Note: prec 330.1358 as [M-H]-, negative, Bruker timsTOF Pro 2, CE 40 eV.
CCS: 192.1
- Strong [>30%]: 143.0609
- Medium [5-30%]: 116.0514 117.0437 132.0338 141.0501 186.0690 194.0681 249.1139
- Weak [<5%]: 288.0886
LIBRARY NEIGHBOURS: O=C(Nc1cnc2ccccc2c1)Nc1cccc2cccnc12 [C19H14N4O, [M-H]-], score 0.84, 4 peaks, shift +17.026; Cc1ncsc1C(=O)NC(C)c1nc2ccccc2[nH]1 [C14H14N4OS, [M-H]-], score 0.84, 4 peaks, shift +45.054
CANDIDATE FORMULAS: C11H18F5N5O (-0.2 ppm), C19H17N5O (-0.7 ppm), C19H25NS2 (+0.7 ppm); 42 CHNOPSFCl formulas within 10 ppm
FORMULA: C19H17N5O
FRAGMENTS: 249.1139 C15H13N4-; 186.0690 C10H8N3O-; 143.0609 C9H7N2-
GROUPS: amide; benzene ring; pyridine; pyrazole; alkyne
SMILES: C#CCNC(=O)c1ccc(NCc2ccc(-n3cccn3)cc2)nc1
